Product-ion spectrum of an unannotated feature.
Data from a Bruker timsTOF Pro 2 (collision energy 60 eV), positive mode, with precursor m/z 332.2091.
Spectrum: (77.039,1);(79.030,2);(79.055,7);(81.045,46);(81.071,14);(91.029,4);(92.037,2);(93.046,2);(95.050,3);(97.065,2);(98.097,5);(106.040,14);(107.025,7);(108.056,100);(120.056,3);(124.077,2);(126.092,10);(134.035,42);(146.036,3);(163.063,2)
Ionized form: [M+H]+
Assigned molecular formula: C17H25N5O2
Molecular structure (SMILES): CC(C)(C)n1cc(C#N)cc1NC(=O)NCC1(C(N)=O)CCCC1
